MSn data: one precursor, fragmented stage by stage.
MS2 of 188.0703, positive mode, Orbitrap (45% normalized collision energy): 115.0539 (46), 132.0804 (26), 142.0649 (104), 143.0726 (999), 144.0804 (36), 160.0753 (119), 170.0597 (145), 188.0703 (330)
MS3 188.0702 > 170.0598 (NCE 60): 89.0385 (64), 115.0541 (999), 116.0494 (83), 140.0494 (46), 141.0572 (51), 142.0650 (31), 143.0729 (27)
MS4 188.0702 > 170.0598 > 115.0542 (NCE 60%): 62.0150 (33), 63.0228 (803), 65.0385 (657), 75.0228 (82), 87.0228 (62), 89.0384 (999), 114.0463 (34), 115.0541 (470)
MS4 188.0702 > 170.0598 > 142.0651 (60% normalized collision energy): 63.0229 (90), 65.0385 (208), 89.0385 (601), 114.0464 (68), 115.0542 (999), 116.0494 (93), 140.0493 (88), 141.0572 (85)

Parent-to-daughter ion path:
C11H10NO2+ -(H2O)-> C11H8NO+ -(C2HNO)-> C9H7+
C11H10NO2+ -(H2O)-> C11H8NO+ -(CO)-> C10H8N+
Adduct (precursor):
[M+H]+
Composition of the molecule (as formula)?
C11H9NO2
Connectivity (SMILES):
c1ccc2cc(CC(=O)O)cnc2c1
Which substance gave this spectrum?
2-(QUINOLIN-3-YL)ACETIC ACID
